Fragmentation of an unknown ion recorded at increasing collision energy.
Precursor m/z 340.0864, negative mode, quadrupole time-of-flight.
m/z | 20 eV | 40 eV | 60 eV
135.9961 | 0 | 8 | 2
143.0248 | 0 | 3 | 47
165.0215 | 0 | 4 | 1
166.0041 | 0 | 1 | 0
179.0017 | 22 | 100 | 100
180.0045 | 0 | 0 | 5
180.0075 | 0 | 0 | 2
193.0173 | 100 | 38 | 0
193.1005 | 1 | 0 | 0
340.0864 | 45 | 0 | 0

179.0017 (C8H4ClN2O-) becomes the base peak at high energy, while 193.0173 (C9H6ClN2O-) holds that role at low energy.
Precursor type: [M-H]-. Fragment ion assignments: 193.0173 C9H6ClN2O-; 179.0017 C8H4ClN2O-; 143.0248 C8H3N2O-. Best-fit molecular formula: C18H16ClN3O2. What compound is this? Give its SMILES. Cc1ccc(C)c(NC(=O)Cn2cnc3cc(Cl)ccc3c2=O)c1.
